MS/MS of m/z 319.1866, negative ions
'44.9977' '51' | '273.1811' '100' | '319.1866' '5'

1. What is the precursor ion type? [M+HCOO]-
2. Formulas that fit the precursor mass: C14H27FN2S (+1.8 ppm), C13H26N2O4 (-3.1 ppm)
3. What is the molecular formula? C13H26N2O4
4. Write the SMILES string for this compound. O=C(CCCCCCCC(=O)NCCO)NCCO
5. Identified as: Adelmidrol
6. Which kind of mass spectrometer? Orbitrap ID-X
7. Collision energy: NCE 15%
